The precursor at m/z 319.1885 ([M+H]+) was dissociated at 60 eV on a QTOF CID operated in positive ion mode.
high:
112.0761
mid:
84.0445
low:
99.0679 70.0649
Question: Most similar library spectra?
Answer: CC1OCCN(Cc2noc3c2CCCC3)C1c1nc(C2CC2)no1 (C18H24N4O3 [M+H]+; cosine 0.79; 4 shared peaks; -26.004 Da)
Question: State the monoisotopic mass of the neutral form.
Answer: 318.1804
Question: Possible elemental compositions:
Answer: C15H22N6O2 (+2.5 ppm), C20H24F2O (+5.3 ppm), C14H26N2O6 (+6.7 ppm); 25 CHNOPSFCl formulas within 10 ppm
Question: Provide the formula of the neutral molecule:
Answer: C15H22N6O2
Question: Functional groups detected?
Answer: tertiary amine, morpholine
Question: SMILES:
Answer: CCn1ncnc1CN1CCOC(C)C1c1nc(C2CC2)no1
Question: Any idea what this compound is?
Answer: (2R,3S)-3-(3-cyclopropyl-1,2,4-oxadiazol-5-yl)-4-[(1-ethyl-1H-1,2,4-triazol-5-yl)methyl]-2-methylmorpholine
